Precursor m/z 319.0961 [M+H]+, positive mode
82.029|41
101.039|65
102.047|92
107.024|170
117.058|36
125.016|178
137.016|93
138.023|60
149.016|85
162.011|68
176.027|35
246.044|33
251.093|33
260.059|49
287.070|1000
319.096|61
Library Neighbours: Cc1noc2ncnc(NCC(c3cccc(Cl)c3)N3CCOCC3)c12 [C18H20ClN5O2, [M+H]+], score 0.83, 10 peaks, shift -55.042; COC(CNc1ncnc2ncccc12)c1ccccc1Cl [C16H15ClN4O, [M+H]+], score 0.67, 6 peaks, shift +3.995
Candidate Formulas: C12H18N2O6S (+0.8 ppm), C15H15ClN4O2 (+1.5 ppm), C15H23ClOS2 (+3.0 ppm); 77 CHNOPSFCl formulas within 10 ppm
Formula: C15H15ClN4O2
Fragments: 287.070 C14H12ClN4O+; 149.016 C9H6Cl+; 138.023 C8H7Cl+; 137.016 C8H6Cl+; 125.016 C7H6Cl+; 117.058 C8H7N+; 102.047 C8H6+; 101.039 C8H5+
Smiles: COC(CNc1ncnc2onc(C)c12)c1ccc(Cl)cc1
Instrument: Bruker timsTOF Pro 2
Collision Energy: stepped 20/40/60 eV
Ccs: 173.3
